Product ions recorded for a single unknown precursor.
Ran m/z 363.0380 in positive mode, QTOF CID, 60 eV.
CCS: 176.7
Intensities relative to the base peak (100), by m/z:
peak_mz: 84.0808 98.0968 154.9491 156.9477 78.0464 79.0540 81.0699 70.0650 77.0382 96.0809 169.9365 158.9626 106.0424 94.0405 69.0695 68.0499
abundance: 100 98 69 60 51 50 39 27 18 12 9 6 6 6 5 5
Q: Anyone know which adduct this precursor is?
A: [M+H]+
Q: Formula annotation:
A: C13H19BrN2O3S
Q: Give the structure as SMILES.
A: COc1ccc(Br)cc1S(=O)(=O)NCC1CCCCN1
